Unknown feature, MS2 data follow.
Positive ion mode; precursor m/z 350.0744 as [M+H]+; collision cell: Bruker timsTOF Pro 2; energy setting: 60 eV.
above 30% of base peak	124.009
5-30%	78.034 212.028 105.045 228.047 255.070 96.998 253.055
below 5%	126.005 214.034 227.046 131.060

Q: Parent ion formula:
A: C14H16N5O2S2+
Q: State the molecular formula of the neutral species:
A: C14H15N5O2S2
Q: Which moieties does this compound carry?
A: aniline nitrogen, sulfonamide, pyridine, thiophene, pyrimidine
Q: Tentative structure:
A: CNS(=O)(=O)CCNc1nc(-c2ccccn2)nc2sccc12
